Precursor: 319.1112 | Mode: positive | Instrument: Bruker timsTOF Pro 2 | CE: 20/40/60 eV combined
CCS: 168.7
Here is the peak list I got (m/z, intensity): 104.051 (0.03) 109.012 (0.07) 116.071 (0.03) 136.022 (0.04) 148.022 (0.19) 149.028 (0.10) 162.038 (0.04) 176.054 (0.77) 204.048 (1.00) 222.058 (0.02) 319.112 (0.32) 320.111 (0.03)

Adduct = [M+H]+
Fragments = 204.048 C11H10NOS+; 176.054 C10H10NS+; 148.022 C8H6NS+
Formula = C16H18N2O3S
Rdbe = 9
Groups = carboxylic acid; amide; benzene ring; pyrrolidine; thiazole
Smiles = C1CCN(C(=O)CCCc2nc3ccccc3s2)C1C(=O)O
